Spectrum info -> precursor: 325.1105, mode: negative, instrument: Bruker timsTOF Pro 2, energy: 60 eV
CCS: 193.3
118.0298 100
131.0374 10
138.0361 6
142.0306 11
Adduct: [M-H]-
Candidate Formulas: C17H15FN4O2 (-0.4 ppm), C14H21F3O3S (+4.4 ppm), C9H16F2N6O5 (+8.4 ppm), C12H21F2N2O4P (-9.0 ppm); 54 CHNOPSFCl formulas within 10 ppm
Formula: C17H15FN4O2
Precursor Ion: C17H14FN4O2-
Rdbe: 12
Smiles: COc1ccc(-c2nc(CNC(=O)c3cccc(F)c3)n[nH]2)cc1
